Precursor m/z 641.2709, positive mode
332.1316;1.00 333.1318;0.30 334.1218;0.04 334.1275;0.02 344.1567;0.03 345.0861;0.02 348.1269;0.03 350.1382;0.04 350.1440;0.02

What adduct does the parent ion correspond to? [2M+Na]+
Based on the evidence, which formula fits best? C16H23NO3S
MS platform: Bruker timsTOF Pro 2
Energy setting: 40 eV
Collision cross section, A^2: 251.8
